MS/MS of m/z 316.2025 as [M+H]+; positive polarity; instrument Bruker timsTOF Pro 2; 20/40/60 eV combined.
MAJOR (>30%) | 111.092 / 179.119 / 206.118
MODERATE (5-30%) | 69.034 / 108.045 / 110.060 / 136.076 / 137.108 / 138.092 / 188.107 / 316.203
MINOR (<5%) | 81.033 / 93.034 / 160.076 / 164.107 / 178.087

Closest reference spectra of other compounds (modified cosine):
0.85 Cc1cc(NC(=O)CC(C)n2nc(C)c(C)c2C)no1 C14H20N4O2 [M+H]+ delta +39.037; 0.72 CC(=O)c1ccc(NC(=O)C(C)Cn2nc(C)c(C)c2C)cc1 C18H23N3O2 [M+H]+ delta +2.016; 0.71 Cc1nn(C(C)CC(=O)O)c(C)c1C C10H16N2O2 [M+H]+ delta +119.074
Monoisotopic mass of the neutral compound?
315.1947
What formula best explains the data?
C18H25N3O2
Best-matching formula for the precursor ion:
C18H26N3O2+
What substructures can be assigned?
amide, benzene ring, pyrazole
In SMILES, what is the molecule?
Cc1c(C)nn(C(C)CC(=O)Nc2ccc(OCC)cc2)c1C
